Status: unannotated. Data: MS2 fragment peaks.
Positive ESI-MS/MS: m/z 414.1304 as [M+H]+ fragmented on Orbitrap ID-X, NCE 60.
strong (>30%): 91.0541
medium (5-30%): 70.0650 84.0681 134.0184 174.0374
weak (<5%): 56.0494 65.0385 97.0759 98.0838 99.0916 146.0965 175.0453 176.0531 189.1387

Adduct [M+H]+ -> M = 414.1304 - 1.0073 = 413.1231 Da
Mass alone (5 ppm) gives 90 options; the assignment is C21H23N3O2S2, error -0.1 ppm, RDBE 12.
Main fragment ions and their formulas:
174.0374 C10H8NS+, loss of C11H16N2O2S
99.0916 C5H11N2+, loss of C16H13NO2S2
91.0541 C7H7+, loss of C14H17N3O2S2; benzyl/tropylium
84.0681 C4H8N2+, loss of C17H16NO2S2
70.0650 C4H8N+, loss of C17H16N2O2S2
Interpreted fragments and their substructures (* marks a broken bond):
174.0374 *Cc1nc(-c2ccccc2)cs1
99.0916 *CN1CCN(*)CC1
91.0541 *Cc1ccccc1
84.0681 *N1CCN(*)CC1
Verdict: O=S(=O)(Cc1ccccc1)N1CCN(Cc2nc(-c3ccccc3)cs2)CC1 (formula C21H23N3O2S2).
